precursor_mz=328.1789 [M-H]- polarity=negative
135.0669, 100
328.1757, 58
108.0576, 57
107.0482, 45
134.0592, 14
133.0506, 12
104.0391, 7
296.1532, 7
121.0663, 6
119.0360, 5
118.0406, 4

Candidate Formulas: C16H28ClN3O2 (-2.5 ppm), C17H23N5O2 (+3.0 ppm), C16H27NO6 (+7.1 ppm), C14H27N5O2S (-7.2 ppm); 25 CHNOPSFCl formulas within 10 ppm
Formula: C17H23N5O2
Precursor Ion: C17H22N5O2-
Fragments: 135.0669 C6H7N4-, 108.0576 C5H6N3-, 104.0391 C6H4N2-
Name: 3-{[(3S,4S)-3-methoxy-4-(1H-1,2,3-triazol-4-yl)pyrrolidin-1-yl]methyl}-N,N-dimethylbenzamide
Smiles: COC1CN(Cc2cccc(C(=O)N(C)C)c2)CC1c1c[nH]nn1
Instrument: Bruker timsTOF Pro 2
Collision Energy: 40 eV
Ccs: 180.2
